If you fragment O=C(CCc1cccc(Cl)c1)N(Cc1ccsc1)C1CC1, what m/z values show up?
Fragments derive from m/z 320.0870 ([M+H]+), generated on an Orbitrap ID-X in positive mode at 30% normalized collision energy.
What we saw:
97.0103 = 100 <C5H5S+>, 70.0648 = 39 <C4H8N+>, 154.0684 = 10 <C8H12NS+>, 139.0308 = 3 <C8H8Cl+>
